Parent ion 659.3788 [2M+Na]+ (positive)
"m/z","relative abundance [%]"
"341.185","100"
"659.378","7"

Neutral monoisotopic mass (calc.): 318.1943. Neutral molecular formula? C18H26N2O3. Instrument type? Bruker timsTOF Pro 2. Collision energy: 20 eV. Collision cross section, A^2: 273.7.
